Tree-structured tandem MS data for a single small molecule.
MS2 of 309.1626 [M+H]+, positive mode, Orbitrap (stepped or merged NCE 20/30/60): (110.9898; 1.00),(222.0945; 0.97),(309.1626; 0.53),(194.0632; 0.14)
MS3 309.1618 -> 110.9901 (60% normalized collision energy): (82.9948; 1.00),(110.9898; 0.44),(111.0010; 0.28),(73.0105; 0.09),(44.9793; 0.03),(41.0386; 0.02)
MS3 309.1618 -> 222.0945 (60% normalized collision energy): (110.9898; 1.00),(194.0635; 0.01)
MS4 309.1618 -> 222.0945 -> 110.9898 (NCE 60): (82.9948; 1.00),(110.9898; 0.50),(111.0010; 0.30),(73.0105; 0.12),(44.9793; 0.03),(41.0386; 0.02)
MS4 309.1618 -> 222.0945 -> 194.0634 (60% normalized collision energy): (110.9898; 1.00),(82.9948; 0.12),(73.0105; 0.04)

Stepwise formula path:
C16H25N2O2S+ -(C11H22N2O)-> C5H3OS+
C16H25N2O2S+ -(C4H9NO)-> C12H16NOS+ -(C7H13N)-> C5H3OS+
C16H25N2O2S+ -(C4H9NO)-> C12H16NOS+ -(C2H4)-> C10H12NOS+
1. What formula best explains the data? C16H24N2O2S
2. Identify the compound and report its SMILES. O=C(c1ccsc1)N1CCCCC1CCN1CCOCC1
3. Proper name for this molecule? 4-{2-[1-(THIOPHENE-3-CARBONYL)PIPERIDIN-2-YL]ETHYL}MORPHOLINE
